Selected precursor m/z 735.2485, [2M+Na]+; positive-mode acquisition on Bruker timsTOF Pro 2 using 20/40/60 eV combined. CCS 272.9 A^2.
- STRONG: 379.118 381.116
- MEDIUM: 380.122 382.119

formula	C20H21ClN2O2
